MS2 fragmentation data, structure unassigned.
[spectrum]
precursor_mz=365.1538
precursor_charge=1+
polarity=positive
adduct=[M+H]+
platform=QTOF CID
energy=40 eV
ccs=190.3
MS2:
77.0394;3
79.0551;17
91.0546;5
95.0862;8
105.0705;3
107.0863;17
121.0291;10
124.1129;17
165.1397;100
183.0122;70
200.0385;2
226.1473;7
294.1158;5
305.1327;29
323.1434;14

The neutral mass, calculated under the [M+H]+ assumption, is 365.1538 - 1.0073 = 364.1465 Da.
Taking C18H24N2O4S from the 89 candidates at 10 ppm (+2.3 ppm error, RDBE 8).
Interpreting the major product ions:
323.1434 C16H23N2O3S+, loss of ketene (C2H2O)
305.1327 C16H21N2O2S+, loss of C2H4O2
183.0122 C8H7O3S+, loss of C10H18N2O
165.1397 C10H17N2+, loss of C8H8O4S
124.1129 C8H14N+, loss of C10H11NO4S
107.0863 C8H11+, loss of C10H14N2O4S
79.0551 C6H7+, loss of C12H18N2O4S
Pieces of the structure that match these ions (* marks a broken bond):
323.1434 *N1CCCC1C1CCCN1C(=O)c1ccc(S(C)(=O)=O)cc1
183.0122 *C(=O)c1ccc(S(C)(=O)=O)cc1
79.0551 *c1ccc(*)cc1
Compound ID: 1-[1'-(4-methanesulfonylbenzoyl)-[2,2'-bipyrrolidin]-1-yl]ethan-1-one; molecular formula C18H24N2O4S; SMILES CC(=O)N1CCCC1C1CCCN1C(=O)c1ccc(S(C)(=O)=O)cc1
